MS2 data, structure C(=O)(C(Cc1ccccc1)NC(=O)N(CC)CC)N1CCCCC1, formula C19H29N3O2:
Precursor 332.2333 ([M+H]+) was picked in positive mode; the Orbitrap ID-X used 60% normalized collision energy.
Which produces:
44.0129 0.131 CH2NO+, 69.0695 0.027 C5H9+, 72.0440 0.700 C3H6NO+, 74.0960 0.027 C4H12N+, 86.0960 0.136 C5H12N+, 100.0752 1.000 C5H10NO+, 112.0753 0.028 C6H10NO+, 146.0596 0.060 C9H8NO+
